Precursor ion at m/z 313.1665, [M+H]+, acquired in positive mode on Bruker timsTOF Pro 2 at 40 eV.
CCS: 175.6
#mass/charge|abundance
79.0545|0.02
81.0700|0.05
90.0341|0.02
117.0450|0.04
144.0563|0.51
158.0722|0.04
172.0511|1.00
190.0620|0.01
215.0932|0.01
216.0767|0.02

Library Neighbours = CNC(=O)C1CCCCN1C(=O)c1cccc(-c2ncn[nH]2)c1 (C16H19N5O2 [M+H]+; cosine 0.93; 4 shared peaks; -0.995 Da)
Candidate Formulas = C11H26Cl2N6 (-1.2 ppm), C14H21FN4O3 (-1.7 ppm), C17H20N4O2 (+1.9 ppm), C16H24O6 (+6.2 ppm), C14H24N4O2S (-8.9 ppm); 32 CHNOPSFCl formulas within 10 ppm
Formula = C17H20N4O2
Fragments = 172.0511 C9H6N3O+, 144.0563 C8H6N3+, 81.0700 C6H9+
Smiles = O=C(c1cccc(-c2ncn[nH]2)c1)N1CCOC2(CCCC2)C1
